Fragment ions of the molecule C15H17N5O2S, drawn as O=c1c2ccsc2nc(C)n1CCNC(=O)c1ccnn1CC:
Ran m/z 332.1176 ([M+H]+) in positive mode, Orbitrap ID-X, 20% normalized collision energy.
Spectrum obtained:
TALL (> 30 %): [166.097]
MEDIUM (5–30 %): [167.027	192.059	193.043	332.119]
SHORT (≤ 5 %): [123.055]
